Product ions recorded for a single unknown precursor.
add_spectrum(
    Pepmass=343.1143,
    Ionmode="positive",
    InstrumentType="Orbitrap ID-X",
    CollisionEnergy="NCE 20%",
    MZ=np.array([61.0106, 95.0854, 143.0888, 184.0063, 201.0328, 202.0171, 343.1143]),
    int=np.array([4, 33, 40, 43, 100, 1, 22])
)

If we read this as [M+H]+, the neutral should be 343.1143 - 1.0073 = 342.1070 Da.
Exam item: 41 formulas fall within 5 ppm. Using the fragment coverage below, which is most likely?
C15H22N2O3S2 -0.5 ppm, 100%
C13H16F2N6OS -1.2 ppm, 100%
C10H23ClN6OS2 +2.0 ppm, 100%
Tied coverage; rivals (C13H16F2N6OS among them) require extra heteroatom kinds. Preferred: C15H22N2O3S2, -0.5 ppm, RDBE 6.
Product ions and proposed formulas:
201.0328 C7H9N2O3S+, loss of C8H14S
184.0063 C7H6NO3S+, loss of C8H17NS
143.0888 C8H15S+, loss of C7H8N2O3S
95.0854 C7H11+, loss of C8H12N2O3S2
61.0106 C2H5S+, loss of C13H18N2O3S
Pretty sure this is CSCC1CCC(NC(=O)c2ncccc2S(C)(=O)=O)CC1 - formula checks out as C15H22N2O3S2.
